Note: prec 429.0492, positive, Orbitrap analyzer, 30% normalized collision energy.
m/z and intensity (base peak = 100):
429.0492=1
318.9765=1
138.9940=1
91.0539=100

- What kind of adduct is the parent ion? [M+H]+
- Mass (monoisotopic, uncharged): 428.0420
- Possible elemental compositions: C27H9FN2OS (-0.1 ppm), C21H17ClN2O2S2 (-0.2 ppm), C9H20ClF2N6O3PS2 (-3.1 ppm); 173 CHNOPSFCl formulas within 5 ppm
- Best-fit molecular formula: C21H17ClN2O2S2
- Key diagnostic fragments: 91.0539 = benzyl/tropylium
- Translate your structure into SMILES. O=C(CSc1nc2c(c(=O)n1Cc1ccccc1)SCC2)c1ccc(Cl)cc1
